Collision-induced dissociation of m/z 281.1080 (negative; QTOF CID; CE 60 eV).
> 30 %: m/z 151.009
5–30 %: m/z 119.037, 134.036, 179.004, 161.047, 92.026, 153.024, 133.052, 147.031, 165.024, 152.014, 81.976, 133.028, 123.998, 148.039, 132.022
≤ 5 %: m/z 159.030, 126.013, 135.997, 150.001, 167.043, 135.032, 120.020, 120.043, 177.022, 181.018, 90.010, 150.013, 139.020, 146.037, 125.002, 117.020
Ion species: [M-H]-. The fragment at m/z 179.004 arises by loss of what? C6H14O. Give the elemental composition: C12H18N4O2S. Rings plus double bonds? 6. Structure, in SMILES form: CCC(O)(CC)CNc1ncnc2c1NC(=O)CS2.
